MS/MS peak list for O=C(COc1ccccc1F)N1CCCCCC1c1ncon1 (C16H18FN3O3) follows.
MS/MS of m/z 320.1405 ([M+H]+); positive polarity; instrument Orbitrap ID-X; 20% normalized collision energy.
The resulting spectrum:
98.096	388	C6H12N+
123.092	27	C7H11N2+
125.040	43	C7H6FO+
151.086	21	C8H11N2O+
168.113	57	C8H14N3O+
180.113	48	C9H14N3O+
222.129	165	C13H17FNO+
250.124	999	C14H17FNO2+
292.146	21	C15H19FN3O2+
320.140	322	C16H19FN3O3+
